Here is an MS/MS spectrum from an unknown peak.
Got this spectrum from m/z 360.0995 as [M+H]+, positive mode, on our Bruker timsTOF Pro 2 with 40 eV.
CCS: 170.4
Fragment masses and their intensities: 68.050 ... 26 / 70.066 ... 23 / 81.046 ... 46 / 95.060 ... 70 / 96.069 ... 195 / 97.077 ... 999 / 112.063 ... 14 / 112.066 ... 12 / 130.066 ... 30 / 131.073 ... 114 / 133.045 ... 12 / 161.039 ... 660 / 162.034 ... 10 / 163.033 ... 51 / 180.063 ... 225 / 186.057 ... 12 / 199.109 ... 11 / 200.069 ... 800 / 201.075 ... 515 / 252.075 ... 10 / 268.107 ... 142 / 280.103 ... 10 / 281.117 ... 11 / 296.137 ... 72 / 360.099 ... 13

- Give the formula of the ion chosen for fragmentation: C15H17F3N3O2S+
- Formula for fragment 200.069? C10H9F3N+
- Determine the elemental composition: C15H16F3N3O2S
- What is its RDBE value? 8
- Structure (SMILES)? Cc1cnn(C)c1S(=O)(=O)N1CCCc2c1cccc2C(F)(F)F
